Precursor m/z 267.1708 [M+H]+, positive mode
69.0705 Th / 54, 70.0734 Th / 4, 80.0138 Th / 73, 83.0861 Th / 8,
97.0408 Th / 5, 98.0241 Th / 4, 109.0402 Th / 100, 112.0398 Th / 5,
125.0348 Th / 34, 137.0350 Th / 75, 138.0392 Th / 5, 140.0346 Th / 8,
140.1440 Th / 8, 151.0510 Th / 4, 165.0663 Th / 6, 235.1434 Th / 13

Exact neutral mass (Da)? 266.1630. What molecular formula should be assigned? C14H22N2O3. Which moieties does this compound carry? ester, methoxy, tertiary amine, pyrrolidine. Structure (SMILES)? COC(=O)c1cnoc1CN1CCCC1C(C)(C)C. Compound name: methyl 5-[(2-tert-butylpyrrolidin-1-yl)methyl]-1,2-oxazole-4-carboxylate. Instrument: Bruker timsTOF Pro 2. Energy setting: 40 eV. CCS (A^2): 162.9.
